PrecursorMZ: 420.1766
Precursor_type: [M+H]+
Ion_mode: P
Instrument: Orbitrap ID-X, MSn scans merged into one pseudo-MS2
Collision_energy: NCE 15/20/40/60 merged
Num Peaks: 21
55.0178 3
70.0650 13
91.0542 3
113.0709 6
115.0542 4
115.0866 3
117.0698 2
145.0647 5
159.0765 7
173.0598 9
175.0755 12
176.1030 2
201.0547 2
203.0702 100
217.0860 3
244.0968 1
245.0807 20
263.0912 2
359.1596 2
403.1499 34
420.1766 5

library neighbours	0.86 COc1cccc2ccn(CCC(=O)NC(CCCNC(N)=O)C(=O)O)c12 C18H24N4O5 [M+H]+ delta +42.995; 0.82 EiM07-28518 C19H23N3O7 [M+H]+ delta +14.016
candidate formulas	C20H25N3O7 (+0.2 ppm), C18H25ClF3N5O (-1.5 ppm), C15H28F3N3O5S (-2.0 ppm), C21H23F6NO (+2.2 ppm), C17H25N9S2 (+4.5 ppm); 69 CHNOPSFCl formulas within 5 ppm
formula	C20H25N3O7
fragments	403.1499 C20H23N2O7+, 245.0807 C14H13O4+, 203.0702 C12H11O3+, 175.0755 C11H11O2+, 70.0650 C4H8N+
neutral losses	H3N (ammonia) to 403.1499
diagnostic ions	91.0542 = benzyl/tropylium
smiles	COc1cc2oc(=O)cc(C)c2cc1CCC(=O)NC(CCCNC(N)=O)C(=O)O
name	EiM08-08815
